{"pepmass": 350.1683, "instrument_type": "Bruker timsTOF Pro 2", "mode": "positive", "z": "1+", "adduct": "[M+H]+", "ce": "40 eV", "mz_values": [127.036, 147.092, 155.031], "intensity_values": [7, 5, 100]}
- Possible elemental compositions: C21H23N3S (-0.7 ppm), C18H21F2N3O2 (+2.4 ppm), C10H25F2N5O4S (+4.3 ppm), C17H23N3O5 (-7.9 ppm), C9H25ClFN7O4 (-8.7 ppm); 52 CHNOPSFCl formulas within 10 ppm
- State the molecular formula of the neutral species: C18H21F2N3O2
- Precursor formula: C18H22F2N3O2+
- For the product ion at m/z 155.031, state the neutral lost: C10H17N3O
- Identify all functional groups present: amide, methoxy, benzene ring, pyrrolidine, pyrazole, aryl fluoride
- SMILES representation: c1c(F)c(C)cc(C(=O)N2CC(COC)C(c3cnn(C)c3)C2)c1F
